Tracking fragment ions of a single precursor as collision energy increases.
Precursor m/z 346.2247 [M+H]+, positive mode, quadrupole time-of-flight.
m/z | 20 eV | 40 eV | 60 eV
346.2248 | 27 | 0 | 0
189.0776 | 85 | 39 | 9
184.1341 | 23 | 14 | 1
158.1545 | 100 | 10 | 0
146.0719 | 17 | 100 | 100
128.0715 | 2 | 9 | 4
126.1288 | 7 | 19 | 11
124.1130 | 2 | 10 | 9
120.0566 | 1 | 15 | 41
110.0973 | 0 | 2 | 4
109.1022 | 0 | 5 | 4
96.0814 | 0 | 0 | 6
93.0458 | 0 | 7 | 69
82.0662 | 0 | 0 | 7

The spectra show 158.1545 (C9H20NO+) as the strongest signal at low energy, with 146.0719 (C8H8N3+) taking its place at high energy.
{"fragments": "189.0776 C9H9N4O+; 184.1341 C10H18NO2+; 158.1545 C9H20NO+; 146.0719 C8H8N3+; 126.1288 C8H16N+; 124.1130 C8H14N+; 120.0566 C6H6N3+; 93.0458 C5H5N2+", "formula": "C18H27N5O2", "smiles": "CCCC1(COC)CCCN1C(=O)NC(C)c1nnc2ccccn12"}
